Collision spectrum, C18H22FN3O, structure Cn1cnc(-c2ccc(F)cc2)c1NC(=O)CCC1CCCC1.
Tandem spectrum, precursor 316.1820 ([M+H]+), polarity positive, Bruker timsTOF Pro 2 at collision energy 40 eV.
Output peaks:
316.1824 16 C18H23FN3O+
192.0936 100 C10H11FN3+
191.0855 11
190.0782 4 C10H9FN3+
165.0825 8
151.0669 10
136.0561 4
134.0405 11
131.0607 4
124.0561 10
107.0860 6 C8H11+
79.0542 14 C6H7+
Collision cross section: 180.7
